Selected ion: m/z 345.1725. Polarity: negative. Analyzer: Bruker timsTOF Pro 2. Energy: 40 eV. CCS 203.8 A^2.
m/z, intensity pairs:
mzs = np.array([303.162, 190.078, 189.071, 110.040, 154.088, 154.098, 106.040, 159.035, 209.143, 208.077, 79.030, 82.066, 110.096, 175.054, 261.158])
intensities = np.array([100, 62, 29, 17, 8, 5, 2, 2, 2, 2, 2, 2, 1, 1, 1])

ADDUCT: [M-H]-
FORMULA: C18H23FN4O2
RDBE: 9
NAME: (2S)-2-acetamido-N-[1-(3-fluorophenyl)-5-methyl-1H-pyrazol-3-yl]-4-methylpentanamide
SMILES: CC(=O)NC(CC(C)C)C(=O)Nc1cc(C)n(-c2cccc(F)c2)n1
